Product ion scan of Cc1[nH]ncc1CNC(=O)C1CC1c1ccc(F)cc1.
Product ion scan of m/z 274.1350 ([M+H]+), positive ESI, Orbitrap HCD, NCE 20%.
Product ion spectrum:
83.0602[47] [C4H7N2+] 95.0602[100] [C5H7N2+] 109.0393[6] [C5H5N2O+] 138.0658[3] [C6H8N3O+] 149.0757[4] 163.0552[8] [C10H8FO+] 180.0818[2] [C10H11FNO+] 274.1349[47] [C15H17FN3O+]
